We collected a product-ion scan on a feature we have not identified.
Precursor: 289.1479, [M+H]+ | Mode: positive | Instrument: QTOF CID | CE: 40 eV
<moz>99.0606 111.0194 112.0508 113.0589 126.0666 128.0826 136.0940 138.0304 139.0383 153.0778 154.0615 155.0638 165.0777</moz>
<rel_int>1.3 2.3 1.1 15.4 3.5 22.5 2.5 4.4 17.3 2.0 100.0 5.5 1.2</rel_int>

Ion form [M+H]+; neutral M computed as 289.1479 - 1.0073 = 288.1406.
Accurate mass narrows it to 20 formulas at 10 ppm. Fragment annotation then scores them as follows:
C10H23F2N2O3P -2.8 ppm, 80%
C12H18F2N4O2 +2.9 ppm, 100%
C14H24O4S +3.8 ppm, 92%
C11H20N4O5 -9.5 ppm, 93%
Flag: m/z 99.0606 has no C11H20N4O5-derived formula; C12H18F2N4O2 gives C6H8F+.
Most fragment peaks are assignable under C12H18F2N4O2, so it is kept (+2.9 ppm, RDBE 5).
Main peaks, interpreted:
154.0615 C6H8N3O2+, loss of C6H11F2N
139.0383 C5H5N3O2+, loss of C7H14F2N
138.0304 C5H4N3O2+, loss of C7H15F2N
128.0826 C5H10N3O+, loss of C7H9F2NO
126.0666 C5H8N3O+, loss of C7H11F2NO
Each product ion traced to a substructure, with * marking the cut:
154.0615 *C(=O)Nc1cc(OC)n(C)n1
128.0826 *Nc1cc(OC)n(C)n1
126.0666 *Nc1cc(OC)n(C)n1
So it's COc1cc(NC(=O)NCC2CCCC2(F)F)nn1C, which fits C12H18F2N4O2.
